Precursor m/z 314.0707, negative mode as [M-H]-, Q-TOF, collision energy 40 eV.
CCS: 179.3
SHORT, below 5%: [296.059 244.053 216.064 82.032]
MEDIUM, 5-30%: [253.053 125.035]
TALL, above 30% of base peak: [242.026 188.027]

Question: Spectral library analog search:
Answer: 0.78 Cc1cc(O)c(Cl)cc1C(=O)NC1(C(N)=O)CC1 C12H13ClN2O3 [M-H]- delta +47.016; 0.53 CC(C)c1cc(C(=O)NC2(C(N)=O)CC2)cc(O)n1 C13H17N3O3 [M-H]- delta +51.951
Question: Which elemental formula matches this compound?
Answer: C16H14ClN3O2
Question: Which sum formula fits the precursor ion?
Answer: C16H13ClN3O2-
Question: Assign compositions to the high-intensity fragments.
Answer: 296.059 C16H11ClN3O-, 253.053 C15H10ClN2-, 188.027 C11H7ClN-, 125.035 C5H5N2O2-
Question: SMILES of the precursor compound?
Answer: NC(=O)C1(NC(=O)c2cncc(-c3ccc(Cl)cc3)c2)CC1
